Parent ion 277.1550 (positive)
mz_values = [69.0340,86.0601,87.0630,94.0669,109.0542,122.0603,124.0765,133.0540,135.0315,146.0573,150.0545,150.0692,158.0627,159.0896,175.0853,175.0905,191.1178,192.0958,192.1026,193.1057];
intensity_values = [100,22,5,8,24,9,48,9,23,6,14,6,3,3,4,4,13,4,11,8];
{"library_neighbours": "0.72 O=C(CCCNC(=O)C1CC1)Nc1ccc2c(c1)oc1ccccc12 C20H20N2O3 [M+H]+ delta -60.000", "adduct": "[M+H]+", "candidate_formulas": "C15H20N2O3 (+1.2 ppm), C13H22F2N2S (+2.0 ppm), C14H25ClO3 (-5.4 ppm); 13 CHNOPSFCl formulas within 10 ppm", "formula": "C15H20N2O3", "groups": "amide; methoxy; benzene ring", "smiles": "COc1ccccc1NC(=O)CCCNC(=O)C1CC1", "instrument": "Bruker timsTOF Pro 2", "collision_energy": "40 eV", "ccs": "168.7"}
